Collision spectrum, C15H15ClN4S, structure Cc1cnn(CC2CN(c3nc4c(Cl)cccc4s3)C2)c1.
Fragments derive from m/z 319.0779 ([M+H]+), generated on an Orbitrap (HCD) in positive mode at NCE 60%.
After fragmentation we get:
strong | 196.994 [C8H6ClN2S+]
medium | 169.983 [C7H5ClNS+]; 237.025 [C11H10ClN2S+]; 135.092 [C8H11N2+]; 95.060 [C5H7N2+]
weak | 123.092 [C7H11N2+]; 108.081 [C7H10N+]; 94.065 [C6H8N+]; 210.014; 121.076 [C7H9N2+]; 81.045 [C4H5N2+]
